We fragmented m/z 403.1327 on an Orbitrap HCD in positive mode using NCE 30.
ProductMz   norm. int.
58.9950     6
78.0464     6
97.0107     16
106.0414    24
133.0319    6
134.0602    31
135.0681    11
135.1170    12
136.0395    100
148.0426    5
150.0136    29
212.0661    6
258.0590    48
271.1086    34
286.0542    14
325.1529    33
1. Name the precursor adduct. [M+H]+
2. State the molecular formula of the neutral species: C20H22N2O5S
3. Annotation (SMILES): [N+](=O)([O-])c1ccc(COc2ccc(CC3NC(C(=O)OCC)CS3)cc2)cc1
